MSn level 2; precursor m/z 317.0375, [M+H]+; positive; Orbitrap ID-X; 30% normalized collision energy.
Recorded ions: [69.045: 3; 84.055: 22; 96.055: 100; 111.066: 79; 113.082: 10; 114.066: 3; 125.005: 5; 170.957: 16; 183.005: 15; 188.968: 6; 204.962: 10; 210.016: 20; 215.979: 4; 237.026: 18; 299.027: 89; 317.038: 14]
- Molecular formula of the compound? C10H12N4O4S2
- Give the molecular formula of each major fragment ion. 299.027 C10H11N4O3S2+; 170.957 C6H3O2S2+; 111.066 C4H7N4+; 96.055 C4H6N3+; 84.055 C3H6N3+
- Canonical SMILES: Cc1csc(C(=O)O)c1S(=O)(=O)NCc1nncn1C
